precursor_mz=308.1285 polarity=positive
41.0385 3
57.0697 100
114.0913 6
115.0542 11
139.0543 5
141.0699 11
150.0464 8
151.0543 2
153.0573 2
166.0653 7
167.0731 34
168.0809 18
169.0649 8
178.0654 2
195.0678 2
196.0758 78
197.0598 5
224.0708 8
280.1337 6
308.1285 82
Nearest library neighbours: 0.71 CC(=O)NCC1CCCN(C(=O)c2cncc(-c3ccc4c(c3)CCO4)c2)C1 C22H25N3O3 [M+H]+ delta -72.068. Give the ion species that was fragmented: [M+H]+. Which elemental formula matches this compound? C19H17NO3. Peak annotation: 196.0758 C13H10NO+, 167.0731 C12H9N+, 57.0697 C4H9+. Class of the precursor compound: Phenanthrenes and derivatives / Phenanthraquinones. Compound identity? Propanamide, N-(9,10-dihydro-9,10-dioxo-2-phenanthrenyl)-2,2-dimethyl-. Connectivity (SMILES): CC(C)(C)C(=O)Nc1ccc2c(c1)C(=O)C(=O)c1ccccc1-2. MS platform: Orbitrap ID-X, MSn scans merged into one pseudo-MS2. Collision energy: stepped or merged NCE 20/40/45/60.
